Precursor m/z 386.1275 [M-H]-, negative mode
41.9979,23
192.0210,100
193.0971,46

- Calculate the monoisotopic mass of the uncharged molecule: 387.1350
- Formula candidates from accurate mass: C20H22ClN3O3 (-0.5 ppm), C17H25NO7S (-1.0 ppm), C10H19F6N5O4 (+1.7 ppm), C18H26FNO3S2 (+2.5 ppm); 54 CHNOPSFCl formulas within 5 ppm
- What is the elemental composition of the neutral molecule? C20H22ClN3O3
- Translate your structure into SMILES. O=C(NC1CC(=O)N(c2ccc(Cl)cc2)C1)N(CCO)Cc1ccccc1
- MS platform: Orbitrap ID-X
- Collision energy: NCE 20
